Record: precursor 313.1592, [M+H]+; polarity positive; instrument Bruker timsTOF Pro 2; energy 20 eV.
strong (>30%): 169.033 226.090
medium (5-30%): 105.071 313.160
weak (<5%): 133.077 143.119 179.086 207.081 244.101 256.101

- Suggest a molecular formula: C15H24N2O3S
- Any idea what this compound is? 2-(N-ethyl-2,4-dimethylbenzenesulfonamido)-N-(propan-2-yl)acetamide
- What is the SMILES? CCN(CC(=O)NC(C)C)S(=O)(=O)c1ccc(C)cc1C
